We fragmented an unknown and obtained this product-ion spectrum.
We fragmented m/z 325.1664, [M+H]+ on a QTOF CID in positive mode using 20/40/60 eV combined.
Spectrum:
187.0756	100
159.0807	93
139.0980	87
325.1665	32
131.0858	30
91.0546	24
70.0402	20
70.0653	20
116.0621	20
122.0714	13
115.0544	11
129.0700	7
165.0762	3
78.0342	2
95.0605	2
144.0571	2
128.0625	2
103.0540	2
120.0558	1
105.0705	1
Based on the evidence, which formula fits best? C18H20N4O2. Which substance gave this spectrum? 2-(6,7-dimethyl-1-benzofuran-3-yl)-1-[(2R)-2-(1H-1,2,4-triazol-3-yl)pyrrolidin-1-yl]ethan-1-one. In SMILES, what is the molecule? Cc1ccc2c(CC(=O)N3CCCC3c3nc[nH]n3)coc2c1C.
